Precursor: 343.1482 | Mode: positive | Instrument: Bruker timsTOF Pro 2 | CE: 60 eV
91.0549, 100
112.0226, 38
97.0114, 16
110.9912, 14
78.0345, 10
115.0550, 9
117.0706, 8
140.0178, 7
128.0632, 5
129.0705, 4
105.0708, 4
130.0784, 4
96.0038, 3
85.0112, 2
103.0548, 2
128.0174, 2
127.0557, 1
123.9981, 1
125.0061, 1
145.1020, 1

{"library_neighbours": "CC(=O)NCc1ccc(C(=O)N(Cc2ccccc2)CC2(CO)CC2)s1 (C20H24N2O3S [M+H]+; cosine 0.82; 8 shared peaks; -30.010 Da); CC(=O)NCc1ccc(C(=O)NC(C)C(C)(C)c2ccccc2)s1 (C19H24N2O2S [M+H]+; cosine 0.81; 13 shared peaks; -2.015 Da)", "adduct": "[M+H]+", "neutral_mass": "342.1402", "formula": "C19H22N2O2S", "fragments": "140.0178 C6H6NOS+, 117.0706 C9H9+, 115.0550 C9H7+, 112.0226 C5H6NS+, 110.9912 C5H3OS+, 97.0114 C5H5S+, 91.0549 C7H7+, 78.0345 C5H4N+", "smiles": "CC(=O)NCc1ccc(C(=O)NC(Cc2ccccc2)C2CC2)s1", "name": "N-(1-cyclopropyl-2-phenylethyl)-5-(acetamidomethyl)thiophene-2-carboxamide"}
